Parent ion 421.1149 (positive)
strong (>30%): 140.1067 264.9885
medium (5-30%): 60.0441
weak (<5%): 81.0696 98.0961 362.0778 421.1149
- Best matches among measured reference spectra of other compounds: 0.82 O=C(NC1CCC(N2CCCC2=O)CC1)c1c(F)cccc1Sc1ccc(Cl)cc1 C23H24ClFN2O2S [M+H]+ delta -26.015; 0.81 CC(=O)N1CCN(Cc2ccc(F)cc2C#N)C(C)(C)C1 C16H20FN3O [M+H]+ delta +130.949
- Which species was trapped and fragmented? [M+H]+
- Possible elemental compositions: C15H21ClF4N2O5 (+0.3 ppm), C21H22ClFN2O2S (+0.4 ppm), C17H20F4N4S2 (+2.6 ppm), C21H24O5S2 (+2.6 ppm), C17H20F3N2O5P (+3.4 ppm); 123 CHNOPSFCl formulas within 5 ppm
- Provide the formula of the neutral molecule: C21H22ClFN2O2S
- Annotate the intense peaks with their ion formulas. 264.9885 C13H7ClFOS+, 140.1067 C8H14NO+, 60.0441 C2H6NO+
- What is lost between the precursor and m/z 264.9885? C8H16N2O
- Give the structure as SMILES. CC(=O)NC1CCC(NC(=O)c2c(F)cccc2Sc2ccc(Cl)cc2)CC1
- Which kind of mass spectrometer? Orbitrap ID-X
- Energy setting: 20% (normalized)
